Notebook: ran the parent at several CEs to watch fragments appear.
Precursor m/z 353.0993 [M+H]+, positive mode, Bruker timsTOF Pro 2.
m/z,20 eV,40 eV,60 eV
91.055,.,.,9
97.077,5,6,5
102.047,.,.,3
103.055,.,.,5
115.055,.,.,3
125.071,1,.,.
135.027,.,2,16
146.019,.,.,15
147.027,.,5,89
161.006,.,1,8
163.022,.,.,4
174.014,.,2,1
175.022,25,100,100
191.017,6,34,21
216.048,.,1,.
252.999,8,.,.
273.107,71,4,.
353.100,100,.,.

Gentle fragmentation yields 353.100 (C16H21N2O3S2+) as the main ion, while stronger fragmentation makes 175.022 (C10H7OS+) the main ion.
fragments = 273.107 C15H17N2OS+, 175.022 C10H7OS+, 147.027 C9H7S+, 146.019 C9H6S+, 135.027 C8H7S+
formula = C16H20N2O3S2
smiles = CC1CN(C(=O)c2sc3ccccc3c2CS(C)(=O)=O)CCN1
